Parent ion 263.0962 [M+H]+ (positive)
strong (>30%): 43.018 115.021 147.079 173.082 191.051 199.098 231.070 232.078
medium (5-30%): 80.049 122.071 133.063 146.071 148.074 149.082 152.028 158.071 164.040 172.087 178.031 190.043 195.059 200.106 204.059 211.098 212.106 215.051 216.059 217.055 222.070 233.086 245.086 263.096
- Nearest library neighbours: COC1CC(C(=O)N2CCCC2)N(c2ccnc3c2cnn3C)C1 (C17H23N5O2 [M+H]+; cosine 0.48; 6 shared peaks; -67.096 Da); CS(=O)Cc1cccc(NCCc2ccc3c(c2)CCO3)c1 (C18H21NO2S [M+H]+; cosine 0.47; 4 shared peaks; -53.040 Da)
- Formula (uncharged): C12H14N4OS
- What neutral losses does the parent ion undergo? H2O (water) to 245.086
- Class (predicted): Pyrimidines and pyrimidine derivatives
- Propose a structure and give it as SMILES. CC1=C(CCO)SC2=Nc3nc(C)ncc3CN21
- Name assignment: Thiochrome
- Instrument: Orbitrap ID-X
- Energy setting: 60% (normalized)
